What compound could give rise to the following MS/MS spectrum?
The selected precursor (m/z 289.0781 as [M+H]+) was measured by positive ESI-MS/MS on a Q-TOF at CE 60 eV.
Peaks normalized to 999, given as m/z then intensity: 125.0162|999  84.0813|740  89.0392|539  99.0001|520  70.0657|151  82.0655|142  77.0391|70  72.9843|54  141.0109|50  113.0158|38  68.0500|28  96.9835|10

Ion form [M+H]+; neutral M computed as 289.0781 - 1.0073 = 288.0708.
Accurate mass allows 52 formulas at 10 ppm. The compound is C12H17ClN2O2S (+3.1 ppm, 5 rings plus double bonds).
Fragment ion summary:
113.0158 C6H6Cl+, loss of C6H12N2O2S
89.0392 C7H5+, loss of C5H13ClN2O2S
84.0813 C5H10N+, loss of C7H8ClNO2S
82.0655 C5H8N+, loss of C7H10ClNO2S
77.0391 C6H5+, loss of C6H13ClN2O2S; phenyl
70.0657 C4H8N+, loss of C8H10ClNO2S; pyrrolinium (proline/pyrrolidine immonium)
Likely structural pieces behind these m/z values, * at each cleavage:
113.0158 *c1ccc(*)c(Cl)c1
89.0392 *c1ccc(C)cc1*
84.0813 *CC1CCCN1
82.0655 *CC1CCCN1
It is 2-chloro-4-methyl-N-[(pyrrolidin-2-yl)methyl]benzene-1-sulfonamide, C12H17ClN2O2S; SMILES string Cc1ccc(S(=O)(=O)NCC2CCCN2)c(Cl)c1.
